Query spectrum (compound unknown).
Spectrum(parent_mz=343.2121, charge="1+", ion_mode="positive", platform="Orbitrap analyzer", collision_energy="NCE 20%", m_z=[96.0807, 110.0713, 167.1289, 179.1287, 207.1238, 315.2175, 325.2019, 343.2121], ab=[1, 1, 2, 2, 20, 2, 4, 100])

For [M+H]+ the neutral molecule weighs 343.2121 - 1.0073 = 342.2048.
Against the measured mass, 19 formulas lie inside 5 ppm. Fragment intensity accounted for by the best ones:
C14H27ClN8 +0.3 ppm, 83%
C19H26N4O2 -2.2 ppm, 100%
C12H23FN10O +2.3 ppm, 100%
Coverage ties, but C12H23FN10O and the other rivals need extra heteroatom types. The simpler C19H26N4O2 is right (-2.2 ppm; RDBE 9).
Reading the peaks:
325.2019 C19H25N4O+, loss of water (H2O)
207.1238 C10H15N4O+, loss of C9H12O
In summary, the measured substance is CC(C)c1cccc(OCC(=O)N2CCC(c3nncn3C)CC2)c1, of composition C19H26N4O2.
